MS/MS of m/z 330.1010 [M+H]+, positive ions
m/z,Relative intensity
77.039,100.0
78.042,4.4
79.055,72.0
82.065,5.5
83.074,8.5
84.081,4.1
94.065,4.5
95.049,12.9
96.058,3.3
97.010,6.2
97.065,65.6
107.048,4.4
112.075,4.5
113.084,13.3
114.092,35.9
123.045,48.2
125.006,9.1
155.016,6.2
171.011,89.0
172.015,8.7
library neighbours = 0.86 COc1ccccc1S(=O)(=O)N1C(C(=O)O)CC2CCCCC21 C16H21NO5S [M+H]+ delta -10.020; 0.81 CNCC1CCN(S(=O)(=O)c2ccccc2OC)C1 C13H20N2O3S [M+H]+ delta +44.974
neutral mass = 329.0933
candidate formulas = C13H17FN3O4P (-1.1 ppm), C14H19NO6S (+1.3 ppm), C15H21ClNO3P (-3.1 ppm), C15H12F5N3 (-4.3 ppm), C12H22ClFNO4P (-6.6 ppm); 61 CHNOPSFCl formulas within 10 ppm
formula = C14H19NO6S
name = 2-(2-methoxybenzenesulfonamido)-2-(oxan-4-yl)acetic acid
smiles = COc1ccccc1S(=O)(=O)NC(C(=O)O)C1CCOCC1
instrument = Bruker timsTOF Pro 2
collision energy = 40 eV
ccs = 163.9
